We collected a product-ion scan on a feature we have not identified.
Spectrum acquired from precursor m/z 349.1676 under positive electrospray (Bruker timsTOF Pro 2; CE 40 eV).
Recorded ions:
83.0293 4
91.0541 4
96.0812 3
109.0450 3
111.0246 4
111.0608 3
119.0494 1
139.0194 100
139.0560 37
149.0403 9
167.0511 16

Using [M+H]+, the arithmetic 349.1676 - 1.0073 gives 348.1603 Da for M.
60 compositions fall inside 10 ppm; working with C17H21FN4O3 (+1.6 ppm; RDBE 9).
Given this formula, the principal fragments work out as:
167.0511 C9H8FO2+, loss of C8H14N4O
149.0403 C9H6FO+, loss of C8H16N4O2
139.0560 C8H8FO+, loss of C9H14N4O2
139.0194 C7H4FO2+, loss of C10H18N4O
83.0293 C5H4F+, loss of C12H18N4O3
Assigned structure CCOc1c(F)cccc1C(=O)N1CCCC(O)(Cn2ccnn2)C1; molecular formula C17H21FN4O3.
